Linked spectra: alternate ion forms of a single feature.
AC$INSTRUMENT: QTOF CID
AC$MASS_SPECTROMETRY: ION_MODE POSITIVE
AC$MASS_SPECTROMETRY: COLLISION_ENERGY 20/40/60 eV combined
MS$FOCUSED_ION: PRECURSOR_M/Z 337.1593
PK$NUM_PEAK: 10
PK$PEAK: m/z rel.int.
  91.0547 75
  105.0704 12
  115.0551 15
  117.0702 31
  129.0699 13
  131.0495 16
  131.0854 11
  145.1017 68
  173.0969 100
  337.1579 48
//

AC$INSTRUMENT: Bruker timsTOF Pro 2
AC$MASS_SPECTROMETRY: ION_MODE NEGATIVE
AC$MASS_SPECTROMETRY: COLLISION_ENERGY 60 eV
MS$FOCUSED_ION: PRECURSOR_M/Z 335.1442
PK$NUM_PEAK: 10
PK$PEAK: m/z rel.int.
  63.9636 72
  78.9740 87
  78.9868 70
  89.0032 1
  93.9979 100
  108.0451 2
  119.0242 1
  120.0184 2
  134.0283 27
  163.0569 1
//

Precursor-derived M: 336.1520 from 337.1593 as [M+H]+; 336.1515 from 335.1442 as [M-H]-.
Composition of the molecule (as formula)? C17H24N2O3S. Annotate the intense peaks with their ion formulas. from the [M+H]+ precursor, 173.0969 C12H13O+, 145.1017 C11H13+, 131.0495 C9H7O+, 117.0702 C9H9+, 91.0547 C7H7+. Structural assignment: C1CC1(CCc1ccccc1)C(=O)N1CCC(NS(C)(=O)=O)C1.
